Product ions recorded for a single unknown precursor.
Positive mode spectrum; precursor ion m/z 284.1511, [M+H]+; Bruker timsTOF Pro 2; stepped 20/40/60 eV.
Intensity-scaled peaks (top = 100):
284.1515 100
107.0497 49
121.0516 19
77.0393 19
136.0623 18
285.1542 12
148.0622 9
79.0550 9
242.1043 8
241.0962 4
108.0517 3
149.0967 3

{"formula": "C15H17N5O", "smiles": "CC(C)Oc1ccccc1CNc1ccc2nncn2n1"}
